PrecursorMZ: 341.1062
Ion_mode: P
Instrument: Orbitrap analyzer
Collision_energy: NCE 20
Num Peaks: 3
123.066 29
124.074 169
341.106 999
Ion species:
[M+H]+
Identify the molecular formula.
C17H16N4O2S
Give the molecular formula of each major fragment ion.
124.074 C5H8N4+
Structure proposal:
O=S(=O)(c1cccc(-c2ccccc2)c1)N1CCCn2ncnc21
